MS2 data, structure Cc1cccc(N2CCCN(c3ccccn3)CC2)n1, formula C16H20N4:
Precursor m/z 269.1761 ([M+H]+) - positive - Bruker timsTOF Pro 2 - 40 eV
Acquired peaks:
dominant (30-100%): 107.0608 [C6H7N2+], 121.0765 [C7H9N2+], 135.0922 [C8H11N2+], 149.1079 [C9H13N2+]. intermediate (5-30%): 78.0343 [C5H4N+], 92.0500 [C6H6N+], 133.0765 [C8H9N2+], 147.0923 [C9H11N2+].
Ion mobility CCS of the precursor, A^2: 155.1
